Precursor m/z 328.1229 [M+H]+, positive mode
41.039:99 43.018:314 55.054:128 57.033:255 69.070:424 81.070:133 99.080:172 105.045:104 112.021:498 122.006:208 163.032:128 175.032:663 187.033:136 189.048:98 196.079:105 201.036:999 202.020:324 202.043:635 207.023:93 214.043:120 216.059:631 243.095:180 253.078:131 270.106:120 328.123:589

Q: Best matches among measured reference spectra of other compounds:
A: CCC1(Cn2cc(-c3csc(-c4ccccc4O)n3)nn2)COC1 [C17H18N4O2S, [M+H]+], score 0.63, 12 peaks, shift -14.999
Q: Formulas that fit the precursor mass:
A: C16H17N5OS (+0.7 ppm), C11H20F2N3O4P (-1.0 ppm), C14H24Cl2FNO2 (-3.6 ppm), C15H22ClN3OS (-4.9 ppm); 25 CHNOPSFCl formulas within 5 ppm
Q: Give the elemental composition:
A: C16H17N5OS
Q: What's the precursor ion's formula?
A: C16H18N5OS+
Q: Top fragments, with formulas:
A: 216.059 C11H10N3S+, 202.043 C10H8N3S+, 201.036 C10H7N3S+, 99.080 C6H11O+, 81.070 C6H9+, 69.070 C5H9+, 57.033 C3H5O+, 43.018 C2H3O+
Q: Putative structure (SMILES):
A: CCC1(Cn2cc(-c3csc(-c4ccccn4)n3)nn2)COC1
Q: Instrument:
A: Orbitrap ID-X
Q: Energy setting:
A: 30% (normalized)
